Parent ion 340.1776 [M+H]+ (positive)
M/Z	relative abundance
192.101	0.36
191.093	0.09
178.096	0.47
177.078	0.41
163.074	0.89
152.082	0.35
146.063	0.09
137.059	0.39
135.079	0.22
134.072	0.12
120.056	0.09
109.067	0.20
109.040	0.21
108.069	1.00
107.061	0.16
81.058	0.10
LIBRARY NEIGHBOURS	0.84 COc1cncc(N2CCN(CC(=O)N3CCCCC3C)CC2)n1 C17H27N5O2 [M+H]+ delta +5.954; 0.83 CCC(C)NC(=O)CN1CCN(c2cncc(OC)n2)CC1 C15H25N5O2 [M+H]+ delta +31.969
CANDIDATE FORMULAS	C15H22FN5O3 (-1.0 ppm), C10H23ClFN9O (+1.5 ppm), C18H21N5O2 (+2.4 ppm); 33 CHNOPSFCl formulas within 10 ppm
FORMULA	C18H21N5O2
SMILES	COc1cncc(N2CCN(C(C)c3nc4ccccc4o3)CC2)n1
INSTRUMENT	Bruker timsTOF Pro 2
COLLISION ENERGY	60 eV
CCS	186.8
